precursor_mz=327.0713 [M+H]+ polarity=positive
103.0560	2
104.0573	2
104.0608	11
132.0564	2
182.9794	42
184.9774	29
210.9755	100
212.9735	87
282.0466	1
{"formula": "C14H19BrN2O2", "fragments": "210.9755 C9H8BrO+; 182.9794 C8H8Br+; 104.0608 C8H8+", "smiles": "Cc1cc(C(=O)NCC(C)(C)C(N)=O)c(C)cc1Br", "instrument": "Bruker timsTOF Pro 2", "collision_energy": "40 eV", "ccs": "169.9"}
